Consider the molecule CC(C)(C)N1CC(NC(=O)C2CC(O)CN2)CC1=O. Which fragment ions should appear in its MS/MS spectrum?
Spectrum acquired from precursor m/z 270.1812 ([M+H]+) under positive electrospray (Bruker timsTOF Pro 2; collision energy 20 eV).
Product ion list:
mass/charge, RA
84.045, 4
86.061, 24
129.066, 3
131.082, 23
140.108, 7
157.134, 2
214.119, 100
270.182, 31
Collision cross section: 164.3
